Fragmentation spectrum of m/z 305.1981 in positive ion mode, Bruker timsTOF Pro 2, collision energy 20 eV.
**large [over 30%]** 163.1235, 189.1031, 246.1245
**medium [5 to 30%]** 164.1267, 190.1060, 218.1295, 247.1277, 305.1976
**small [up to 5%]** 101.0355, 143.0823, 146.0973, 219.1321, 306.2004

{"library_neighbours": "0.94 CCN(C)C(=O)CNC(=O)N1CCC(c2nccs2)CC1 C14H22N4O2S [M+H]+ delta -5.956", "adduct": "[M+H]+", "neutral_mass": "304.1899", "formula": "C16H24N4O2", "precursor_ion": "C16H25N4O2+", "fragments": "246.1245 C13H16N3O2+; 189.1031 C11H13N2O+; 163.1235 C10H15N2+", "groups": "amide, urea, pyridine, piperidine", "smiles": "CC(C)NC(=O)CNC(=O)N1CCC(c2ccccn2)CC1"}
